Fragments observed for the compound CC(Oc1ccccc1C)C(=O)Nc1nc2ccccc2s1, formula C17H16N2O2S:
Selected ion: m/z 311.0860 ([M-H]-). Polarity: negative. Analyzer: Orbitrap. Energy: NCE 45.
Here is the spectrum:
s [30-100%]: 107.050 [C7H7O-] 149.017 [C7H5N2S-]
m [5-30%]: 148.009 [C7H4N2S-] 203.027 [C10H7N2OS-] 239.064 [C14H11N2S-]
w [0-5%]: 150.001
